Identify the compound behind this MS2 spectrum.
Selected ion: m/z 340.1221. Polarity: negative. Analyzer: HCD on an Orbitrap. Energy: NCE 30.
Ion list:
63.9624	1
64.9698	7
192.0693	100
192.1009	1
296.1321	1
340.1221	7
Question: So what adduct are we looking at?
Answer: [M-H]-
Question: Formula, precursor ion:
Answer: C16H22NO5S-
Question: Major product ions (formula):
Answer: 192.0693 C7H14NO3S-, 64.9698 HO2S-
Question: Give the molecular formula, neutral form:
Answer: C16H23NO5S
Question: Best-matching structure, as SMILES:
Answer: Cc1cc(C(=O)O)cc(S(=O)(=O)N(C)CC2CCCOC2)c1C
